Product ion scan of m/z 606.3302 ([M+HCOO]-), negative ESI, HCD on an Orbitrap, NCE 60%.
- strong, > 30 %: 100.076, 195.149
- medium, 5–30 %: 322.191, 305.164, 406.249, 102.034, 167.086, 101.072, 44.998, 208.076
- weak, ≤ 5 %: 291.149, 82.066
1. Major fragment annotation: 406.249 C25H32N3O2-; 195.149 C11H19N2O-; 100.076 C5H10NO-
2. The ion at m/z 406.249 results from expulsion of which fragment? C8H12N2O4
3. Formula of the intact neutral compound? C32H43N5O4
4. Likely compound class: Carboxylic acids and derivatives / Amino acids, peptides, and analogues
5. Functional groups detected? amide, lactam, secondary amine, benzene ring, pyrrolidine
6. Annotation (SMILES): CNC(C)C(=O)NC1CN(C(=O)CC(C)C)CCC2CCC(C(=O)NC(c3ccccc3)c3ccccc3)N2C1=O
